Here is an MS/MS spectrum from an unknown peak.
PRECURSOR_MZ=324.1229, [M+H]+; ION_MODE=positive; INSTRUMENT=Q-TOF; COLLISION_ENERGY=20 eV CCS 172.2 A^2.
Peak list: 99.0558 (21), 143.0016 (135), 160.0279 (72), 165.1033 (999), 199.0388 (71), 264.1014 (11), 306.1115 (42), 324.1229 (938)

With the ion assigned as [M+H]+, the free molecule has mass 324.1229 - 1.0073 = 323.1156.
formula_candidates=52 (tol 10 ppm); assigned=C14H18ClN5O2; error=+2.2 ppm; rdbe=8
Working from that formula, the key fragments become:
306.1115 C14H17ClN5O+, loss of water (H2O)
160.0279 C5H7ClN3O+, loss of C9H12N2O
143.0016 C5H4ClN2O+, loss of C9H15N3O
Correct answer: Cc1nnc(CC2CCC(NC(=O)c3nn(C)cc3Cl)C2)o1 with formula C14H18ClN5O2
